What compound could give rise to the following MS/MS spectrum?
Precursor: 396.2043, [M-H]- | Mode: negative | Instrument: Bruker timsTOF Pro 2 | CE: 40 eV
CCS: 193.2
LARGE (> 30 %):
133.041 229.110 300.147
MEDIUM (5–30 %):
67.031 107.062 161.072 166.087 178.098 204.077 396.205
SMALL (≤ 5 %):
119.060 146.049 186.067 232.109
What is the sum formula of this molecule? C21H27N5O3
Any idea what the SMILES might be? CC(NC(=O)C1CCCC1)C(=O)Nc1cccc(NC(=O)C(C)n2cccn2)c1
Proper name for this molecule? 2-(cyclopentylformamido)-N-{3-[2-(1H-pyrazol-1-yl)propanamido]phenyl}propanamide
